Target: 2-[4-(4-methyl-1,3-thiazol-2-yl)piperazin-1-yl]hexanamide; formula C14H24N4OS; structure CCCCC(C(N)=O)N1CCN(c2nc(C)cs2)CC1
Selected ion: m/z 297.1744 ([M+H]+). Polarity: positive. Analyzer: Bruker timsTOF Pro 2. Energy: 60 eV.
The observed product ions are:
#m/z	intensidad	asignación
73.011	481
100.022	371	C4H6NS+
114.038	549
125.018	437	C5H5N2S+
127.035	312	C5H7N2S+
139.034	355	C6H7N2S+
141.049	999	C6H9N2S+
167.065	765	C8H11N2S+
